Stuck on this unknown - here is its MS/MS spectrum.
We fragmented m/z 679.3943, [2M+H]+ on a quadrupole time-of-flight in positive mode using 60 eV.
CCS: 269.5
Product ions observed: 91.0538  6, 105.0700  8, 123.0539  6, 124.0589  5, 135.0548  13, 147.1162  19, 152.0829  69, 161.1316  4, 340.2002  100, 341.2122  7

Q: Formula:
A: C20H25N3O2
Q: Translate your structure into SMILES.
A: O=C(CCc1ccc(CC(C)C)cc1)N1CCc2nc[nH]c(=O)c2C1
